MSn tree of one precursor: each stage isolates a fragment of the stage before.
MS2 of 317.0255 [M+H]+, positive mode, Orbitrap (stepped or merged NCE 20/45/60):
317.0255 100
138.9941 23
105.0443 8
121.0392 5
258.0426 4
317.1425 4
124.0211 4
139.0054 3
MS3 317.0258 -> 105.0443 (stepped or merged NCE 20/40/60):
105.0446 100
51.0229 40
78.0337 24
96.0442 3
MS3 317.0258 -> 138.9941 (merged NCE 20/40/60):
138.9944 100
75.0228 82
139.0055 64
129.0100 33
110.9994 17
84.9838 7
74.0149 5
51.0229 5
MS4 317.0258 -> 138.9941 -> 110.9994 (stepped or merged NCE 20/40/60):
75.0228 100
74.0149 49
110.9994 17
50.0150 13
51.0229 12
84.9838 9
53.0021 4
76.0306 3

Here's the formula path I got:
C14H10ClN4OS+ -(C7H6N4S)-> C7H4ClO+ -(CO)-> C6H4Cl+
State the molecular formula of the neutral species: C14H9ClN4OS
2D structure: O=C(Nc1nnc(-c2cccnc2)s1)c1ccc(Cl)cc1
Name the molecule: 4-chloro-N-(5-pyridin-3-yl-1,3,4-thiadiazol-2-yl)benzamide
